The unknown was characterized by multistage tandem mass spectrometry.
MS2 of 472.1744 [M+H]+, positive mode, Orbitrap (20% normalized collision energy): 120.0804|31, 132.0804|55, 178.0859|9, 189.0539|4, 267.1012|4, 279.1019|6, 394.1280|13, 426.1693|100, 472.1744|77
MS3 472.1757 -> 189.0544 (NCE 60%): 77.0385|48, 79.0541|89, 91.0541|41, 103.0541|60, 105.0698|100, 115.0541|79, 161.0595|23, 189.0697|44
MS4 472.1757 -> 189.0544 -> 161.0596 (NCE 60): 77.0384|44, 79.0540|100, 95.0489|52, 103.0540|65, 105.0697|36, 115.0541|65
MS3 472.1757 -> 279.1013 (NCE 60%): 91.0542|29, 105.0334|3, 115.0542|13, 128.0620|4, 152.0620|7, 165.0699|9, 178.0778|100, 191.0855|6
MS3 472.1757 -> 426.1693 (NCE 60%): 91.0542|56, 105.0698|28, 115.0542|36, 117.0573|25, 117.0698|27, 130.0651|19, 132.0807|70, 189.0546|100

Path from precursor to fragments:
C28H26NO6+ -(C17H17NO3)-> C11H9O3+ -(CO)-> C10H9O2+
C28H26NO6+ -(C10H11NO3)-> C18H15O3+
C28H26NO6+ -(CH2O2)-> C27H24NO4+
Question: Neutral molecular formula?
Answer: C28H25NO6
Question: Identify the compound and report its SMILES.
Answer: Cc1c(Cc2ccccc2)c(=O)oc2cc(OCC(=O)NC(Cc3ccccc3)C(=O)O)ccc12
